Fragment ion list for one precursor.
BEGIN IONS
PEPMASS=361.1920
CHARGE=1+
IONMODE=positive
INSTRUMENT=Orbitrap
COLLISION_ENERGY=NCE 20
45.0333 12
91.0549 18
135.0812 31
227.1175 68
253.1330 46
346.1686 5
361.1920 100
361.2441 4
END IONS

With [M+H]+ as the ion type, we get M = 361.1920 - 1.0073 = 360.1847.
Formula: C20H25FN2O3, -0.5 ppm, RDBE 9 (one of 26 candidates at 5 ppm).
The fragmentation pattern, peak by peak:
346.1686 C19H23FN2O3+, loss of a methyl radical (CH3)
253.1330 C16H17N2O+, loss of C4H9FO2
227.1175 C14H15N2O+, loss of C6H11FO2
135.0812 C6H12FO2+, loss of C14H14N2O
91.0549 C4H8FO+, loss of C16H18N2O2
45.0333 C2H5O+, loss of C18H21FN2O2
Fragment-to-structure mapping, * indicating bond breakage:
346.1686 *Nc1ccc(C=Cc2ccc(OCCOCCOCCF)nc2)cc1
253.1330 *CCOc1ccc(C=Cc2ccc(NC)cc2)cn1
227.1175 *Oc1ccc(C=Cc2ccc(NC)cc2)cn1
135.0812 *CCOCCOCCF
Output: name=Flobetapir; formula=C20H25FN2O3; smiles=CNc1ccc(C=Cc2ccc(OCCOCCOCCF)nc2)cc1
